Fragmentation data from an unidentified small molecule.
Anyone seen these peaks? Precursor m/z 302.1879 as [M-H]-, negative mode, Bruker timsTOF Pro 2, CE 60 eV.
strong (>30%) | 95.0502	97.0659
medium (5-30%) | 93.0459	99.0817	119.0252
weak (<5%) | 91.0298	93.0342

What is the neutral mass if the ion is [M-H]-? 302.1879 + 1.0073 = 303.1952 Da.
Mass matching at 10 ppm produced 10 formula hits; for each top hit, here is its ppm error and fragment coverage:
C17H25N3O2 +1.6 ppm, 100%
C15H30NO3P -3.8 ppm, 99%
C12H26ClN7 +4.5 ppm, 99%
The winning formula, C17H25N3O2, shows a +1.6 ppm deviation and RDBE 7.
Going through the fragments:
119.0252 C6H3N2O-, loss of C11H21NO
99.0817 C6H11O-, loss of C11H13N3O
97.0659 C6H9O-, loss of C11H15N3O
95.0502 C6H7O-, loss of C11H17N3O
93.0459 C5H5N2-, loss of C12H19NO2
Proposed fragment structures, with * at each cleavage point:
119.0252 *C(=O)Nc1cccnc1
99.0817 *OC1CCCCC1
97.0659 *OC1CCCCC1
93.0459 *Nc1cccnc1
Structure: O=C(Nc1cccnc1)N1CCC(OC2CCCCC2)CC1 (C17H25N3O2).
